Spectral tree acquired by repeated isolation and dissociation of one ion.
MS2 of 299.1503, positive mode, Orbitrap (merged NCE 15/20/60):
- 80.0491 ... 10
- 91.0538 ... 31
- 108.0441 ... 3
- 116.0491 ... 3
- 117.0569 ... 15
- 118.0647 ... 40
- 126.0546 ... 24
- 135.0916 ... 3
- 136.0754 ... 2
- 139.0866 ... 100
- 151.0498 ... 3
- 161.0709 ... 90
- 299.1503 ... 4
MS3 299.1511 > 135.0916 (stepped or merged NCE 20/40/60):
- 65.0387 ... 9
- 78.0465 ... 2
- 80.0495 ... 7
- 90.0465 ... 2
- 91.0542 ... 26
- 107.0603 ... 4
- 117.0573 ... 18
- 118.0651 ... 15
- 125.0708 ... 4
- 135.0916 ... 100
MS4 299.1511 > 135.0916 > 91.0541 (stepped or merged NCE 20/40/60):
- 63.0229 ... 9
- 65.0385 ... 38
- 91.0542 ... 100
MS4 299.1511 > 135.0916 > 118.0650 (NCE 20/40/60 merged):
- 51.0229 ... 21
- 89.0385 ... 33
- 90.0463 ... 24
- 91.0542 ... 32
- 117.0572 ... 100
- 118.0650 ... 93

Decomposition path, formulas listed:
C16H19N4O2+ -(C8H8N2O2)-> C8H11N2+ -(CH4N2)-> C7H7+
C16H19N4O2+ -(C8H8N2O2)-> C8H11N2+ -(H3N)-> C8H8N+
Question: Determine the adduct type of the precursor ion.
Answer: [M+H]+
Question: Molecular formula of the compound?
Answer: C16H18N4O2
Question: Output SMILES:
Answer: CN(Cc1cccc(=O)[nH]1)C(=O)Nc1cccc(C2CC2)n1
Question: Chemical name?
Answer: 1-(6-cyclopropylpyridin-2-yl)-3-methyl-3-[(6-oxo-1,6-dihydropyridin-2-yl)methyl]urea
